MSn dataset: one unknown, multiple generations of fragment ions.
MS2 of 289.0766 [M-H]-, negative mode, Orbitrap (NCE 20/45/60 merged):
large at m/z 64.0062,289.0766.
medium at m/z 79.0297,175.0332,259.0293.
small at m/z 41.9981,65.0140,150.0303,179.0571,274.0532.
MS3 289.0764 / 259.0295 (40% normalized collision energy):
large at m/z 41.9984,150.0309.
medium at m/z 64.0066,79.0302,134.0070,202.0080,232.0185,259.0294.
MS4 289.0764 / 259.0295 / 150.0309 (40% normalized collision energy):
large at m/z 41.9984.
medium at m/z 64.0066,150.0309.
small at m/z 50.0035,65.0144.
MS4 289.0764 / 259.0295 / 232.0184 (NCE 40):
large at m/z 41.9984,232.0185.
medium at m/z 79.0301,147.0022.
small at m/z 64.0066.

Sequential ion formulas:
C13H13N4O2S-, minus C2H6 gives C11H7N4O2S-, minus C5H3NS gives C6H4N3O2-
C13H13N4O2S-, minus C2H6 gives C11H7N4O2S-, minus CHN gives C10H6N3O2S-
- Which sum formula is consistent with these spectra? C13H14N4O2S
- Can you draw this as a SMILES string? CC(Nc1c(C#N)c(=O)n(C)c(=O)n1C)c1ccsc1
